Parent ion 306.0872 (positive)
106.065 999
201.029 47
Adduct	[M+H]+
Formula	C15H13F2N3S
Precursor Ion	C15H14F2N3S+
Fragments	201.029 C8H7F2N2S+, 106.065 C7H8N+
Groups	benzene ring; pyridine; thiazole; aryl fluoride
Name	4,6-difluoro-N-methyl-N-[2-(pyridin-4-yl)ethyl]-1,3-benzothiazol-2-amine
Smiles	CN(CCc1ccncc1)c1nc2c(F)cc(F)cc2s1
Instrument	Orbitrap ID-X
Collision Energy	20% (normalized)
